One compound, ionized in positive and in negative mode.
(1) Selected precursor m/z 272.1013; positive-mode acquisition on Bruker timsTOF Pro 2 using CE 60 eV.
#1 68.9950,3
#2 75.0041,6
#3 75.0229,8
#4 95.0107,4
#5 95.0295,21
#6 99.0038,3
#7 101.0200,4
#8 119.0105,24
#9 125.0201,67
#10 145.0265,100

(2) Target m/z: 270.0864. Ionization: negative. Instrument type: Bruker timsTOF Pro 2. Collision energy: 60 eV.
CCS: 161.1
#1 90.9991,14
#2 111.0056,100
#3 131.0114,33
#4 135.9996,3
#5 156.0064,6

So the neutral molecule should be 271.0940 from 272.1013 as [M+H]+, 271.0937 from 270.0864 as [M-H]-.
1. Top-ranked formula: C12H12F3N3O
2. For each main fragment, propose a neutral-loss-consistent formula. from the [M+H]+ precursor, 145.0265 C7H4F3+; 125.0201 C7H3F2+; 95.0295 C6H4F+
3. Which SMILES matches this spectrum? CC(C)c1nnc(NCc2cc(F)c(F)c(F)c2)o1
